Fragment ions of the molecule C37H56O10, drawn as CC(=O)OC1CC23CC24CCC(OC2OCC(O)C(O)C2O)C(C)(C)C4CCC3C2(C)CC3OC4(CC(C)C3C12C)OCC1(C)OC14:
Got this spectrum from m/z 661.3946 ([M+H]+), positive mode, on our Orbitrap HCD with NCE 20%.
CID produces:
{"m_z": [73.0287,95.0494,123.0808,187.1494,365.2859,433.3141,451.3234,469.3345], "int": [21,29,21,23,26,44,100,28], "annotation": ["C3H5O2+","C6H7O+","C8H11O+","C14H19+","C26H37O+","","C30H43O3+",""]}
